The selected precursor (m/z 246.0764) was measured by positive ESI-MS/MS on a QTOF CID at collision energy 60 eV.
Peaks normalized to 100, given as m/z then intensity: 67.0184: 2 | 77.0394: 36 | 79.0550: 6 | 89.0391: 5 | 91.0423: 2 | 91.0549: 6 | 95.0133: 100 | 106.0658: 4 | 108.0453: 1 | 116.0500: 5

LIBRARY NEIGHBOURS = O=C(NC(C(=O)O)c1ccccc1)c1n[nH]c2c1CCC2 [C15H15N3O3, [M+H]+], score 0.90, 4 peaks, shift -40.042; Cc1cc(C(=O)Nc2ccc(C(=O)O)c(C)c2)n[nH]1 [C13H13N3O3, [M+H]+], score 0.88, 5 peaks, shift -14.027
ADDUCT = [M+H]+
NEUTRAL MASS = 245.0688
CANDIDATE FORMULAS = C13H11NO4 (+1.3 ppm), C6H17ClN3O3P (-2.0 ppm), C7H17Cl2N3O2 (-2.7 ppm), C7H12N5O3P (+5.5 ppm), C6H16FN3O2S2 (+9.5 ppm); 17 CHNOPSFCl formulas within 10 ppm
FORMULA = C13H11NO4
PRECURSOR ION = C13H12NO4+
FRAGMENTS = 95.0133 C5H3O2+, 91.0549 C7H7+, 89.0391 C7H5+, 79.0550 C6H7+, 77.0394 C6H5+
SMILES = CN(C(=O)c1ccco1)c1ccccc1C(=O)O
